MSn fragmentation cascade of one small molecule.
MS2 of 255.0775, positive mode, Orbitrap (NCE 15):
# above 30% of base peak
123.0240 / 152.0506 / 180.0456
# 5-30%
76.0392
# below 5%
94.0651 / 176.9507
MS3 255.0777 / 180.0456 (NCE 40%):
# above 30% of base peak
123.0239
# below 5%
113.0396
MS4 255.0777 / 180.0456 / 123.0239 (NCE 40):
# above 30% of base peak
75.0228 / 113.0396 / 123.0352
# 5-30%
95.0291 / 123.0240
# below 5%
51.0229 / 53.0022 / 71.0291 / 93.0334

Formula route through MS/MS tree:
C11H12FN2O4+, minus C2H5NO2 gives C9H7FNO2+, minus C2H3NO gives C7H4FO+
Question: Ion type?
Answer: [M+H]+
Question: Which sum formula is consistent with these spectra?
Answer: C11H11FN2O4
Question: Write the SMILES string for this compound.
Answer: O=C(O)CNC(=O)CNC(=O)c1ccc(F)cc1
